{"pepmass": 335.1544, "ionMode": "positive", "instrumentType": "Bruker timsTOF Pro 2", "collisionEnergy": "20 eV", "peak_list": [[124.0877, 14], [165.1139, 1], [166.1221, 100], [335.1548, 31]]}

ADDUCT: [M+H]+
FORMULA: C16H22N4O2S
PRECURSOR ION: C16H23N4O2S+
FRAGMENTS: 124.0877 C6H10N3+
SMILES: Cc1ccc(C)c(S(=O)(=O)N2CCN(c3cnn(C)c3)CC2)c1
